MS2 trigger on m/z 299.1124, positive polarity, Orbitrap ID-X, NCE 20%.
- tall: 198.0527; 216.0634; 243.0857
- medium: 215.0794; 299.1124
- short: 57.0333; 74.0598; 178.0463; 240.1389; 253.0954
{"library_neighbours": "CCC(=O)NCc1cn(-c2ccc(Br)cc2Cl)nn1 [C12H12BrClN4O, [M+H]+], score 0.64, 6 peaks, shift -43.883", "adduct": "[M+H]+", "candidate_formulas": "C8H19N4O6P (+3.0 ppm), C13H13F3N4O (+3.3 ppm), C11H10N10O (+4.1 ppm), C13H16F2N4S (-4.2 ppm), C7H15F5N4O3 (-4.4 ppm); 22 CHNOPSFCl formulas within 5 ppm", "formula": "C13H13F3N4O", "fragments": "243.0857 C10H10F3N4+", "smiles": "CCC(=O)NCc1cn(-c2cccc(C(F)(F)F)c2)nn1"}
